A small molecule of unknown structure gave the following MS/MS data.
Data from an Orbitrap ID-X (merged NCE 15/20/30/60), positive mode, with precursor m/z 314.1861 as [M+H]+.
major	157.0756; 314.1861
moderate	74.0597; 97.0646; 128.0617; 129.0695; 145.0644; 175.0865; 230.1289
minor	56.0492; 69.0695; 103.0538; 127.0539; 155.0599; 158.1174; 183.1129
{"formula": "C18H23N3O2", "smiles": "c1ccc(-c2cc(CN3CCOC4(CCCOC4)C3)[nH]n2)cc1"}
